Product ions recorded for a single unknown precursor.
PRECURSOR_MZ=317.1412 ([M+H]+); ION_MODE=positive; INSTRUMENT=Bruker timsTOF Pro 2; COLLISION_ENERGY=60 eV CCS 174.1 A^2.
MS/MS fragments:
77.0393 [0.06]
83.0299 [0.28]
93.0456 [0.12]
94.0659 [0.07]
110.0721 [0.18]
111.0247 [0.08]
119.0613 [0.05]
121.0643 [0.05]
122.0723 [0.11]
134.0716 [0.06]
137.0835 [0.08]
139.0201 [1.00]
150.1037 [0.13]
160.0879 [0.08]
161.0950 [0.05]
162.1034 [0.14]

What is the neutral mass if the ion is [M+H]+? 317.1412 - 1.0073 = 316.1339 Da.
formula_candidates=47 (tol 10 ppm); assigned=C16H17FN4O2; error=+1.2 ppm; rdbe=10
What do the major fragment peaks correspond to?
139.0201 C7H4FO2+, loss of C9H14N4
134.0716 C7H8N3+, loss of C9H10FNO2
111.0247 C6H4FO+, loss of C10H14N4O
83.0299 C5H4F+, loss of C11H14N4O2
Pieces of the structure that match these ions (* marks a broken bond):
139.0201 *C(=O)c1c(O)cccc1F
111.0247 *c1c(O)cccc1F
Top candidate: N-[(4,5-dicyclopropyl-4H-1,2,4-triazol-3-yl)methyl]-2-fluoro-6-hydroxybenzamide, C16H17FN4O2, SMILES O=C(NCc1nnc(C2CC2)n1C1CC1)c1c(O)cccc1F
